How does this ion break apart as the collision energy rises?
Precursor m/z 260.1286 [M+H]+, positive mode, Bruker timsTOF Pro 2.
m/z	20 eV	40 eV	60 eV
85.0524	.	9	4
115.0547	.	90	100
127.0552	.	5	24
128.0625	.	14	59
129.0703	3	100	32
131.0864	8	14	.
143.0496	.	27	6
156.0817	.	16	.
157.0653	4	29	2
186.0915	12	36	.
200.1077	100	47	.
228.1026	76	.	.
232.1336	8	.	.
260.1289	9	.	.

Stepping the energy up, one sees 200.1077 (C13H14NO+) lose its lead to 115.0547 (C9H7+).
FRAGMENTS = 228.1026 C14H14NO2+, 200.1077 C13H14NO+, 186.0915 C12H12NO+, 157.0653 C11H9O+, 156.0817 C11H10N+, 143.0496 C10H7O+, 131.0864 C10H11+, 129.0703 C10H9+
FORMULA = C15H17NO3
SMILES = COCCN1C(=O)CC2(CCc3ccccc32)C1=O
